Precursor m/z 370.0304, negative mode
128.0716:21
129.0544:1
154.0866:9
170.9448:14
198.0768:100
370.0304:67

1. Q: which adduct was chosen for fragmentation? [M-H]-
2. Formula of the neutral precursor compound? C15H18BrNO5
3. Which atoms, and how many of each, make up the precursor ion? C15H17BrNO5-
4. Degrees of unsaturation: 7
5. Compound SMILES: O=C(O)C(CNC(=O)C1CCOCC1)Oc1ccc(Br)cc1
6. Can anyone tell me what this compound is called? 2-(4-bromophenoxy)-3-[(oxan-4-yl)formamido]propanoic acid
7. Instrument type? Bruker timsTOF Pro 2
8. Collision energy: 20 eV
9. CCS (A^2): 184.6
